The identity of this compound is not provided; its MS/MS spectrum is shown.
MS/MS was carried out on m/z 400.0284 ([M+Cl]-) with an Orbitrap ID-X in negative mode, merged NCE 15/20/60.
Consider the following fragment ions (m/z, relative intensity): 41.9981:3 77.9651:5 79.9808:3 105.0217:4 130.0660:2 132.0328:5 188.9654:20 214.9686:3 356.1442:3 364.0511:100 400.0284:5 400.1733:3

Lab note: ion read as [M+Cl]-, so M = 400.0284 - 34.9694 = 365.0590 Da.
formula_candidates=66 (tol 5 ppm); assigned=C16H16ClN3O3S; error=-3.0 ppm; rdbe=10
Annotated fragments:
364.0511 C16H15ClN3O3S-, loss of hydrogen chloride (ClH)
77.9651 NO2S-, loss of C16H16Cl2N2O
41.9981 CNO-, loss of C15H16Cl2N2O2S; cyanate
Interpreted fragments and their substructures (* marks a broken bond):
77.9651 *S(N)(=O)=O
It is Indapamide, C16H16ClN3O3S; SMILES string c1ccc2c(c1)N(NC(=O)c1ccc(Cl)c(S(N)(=O)=O)c1)C(C)C2.
